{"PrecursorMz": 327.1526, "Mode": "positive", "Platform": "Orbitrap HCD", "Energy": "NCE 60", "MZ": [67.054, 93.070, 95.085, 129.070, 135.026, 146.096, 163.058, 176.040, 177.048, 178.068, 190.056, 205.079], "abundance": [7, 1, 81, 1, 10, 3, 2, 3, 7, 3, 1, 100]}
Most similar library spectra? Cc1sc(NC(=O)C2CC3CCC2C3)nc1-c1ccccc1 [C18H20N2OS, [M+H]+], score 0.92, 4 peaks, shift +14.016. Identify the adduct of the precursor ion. [M+H]+. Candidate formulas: C19H22N2OS (+0.1 ppm), C16H20F2N2O3 (+3.4 ppm), C10H23ClN6O4 (-4.9 ppm), C17H27O2PS (-4.9 ppm); 22 CHNOPSFCl formulas within 5 ppm. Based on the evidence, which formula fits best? C19H22N2OS. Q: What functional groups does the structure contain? amide; benzene ring; thiazole. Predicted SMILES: s1cc(-c2ccc(CC)cc2)nc1NC(=O)C1CC2CCC1C2. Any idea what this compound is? N-[4-(4-ethylphenyl)-1,3-thiazol-2-yl]bicyclo[2.2.1]heptane-2-carboxamide.
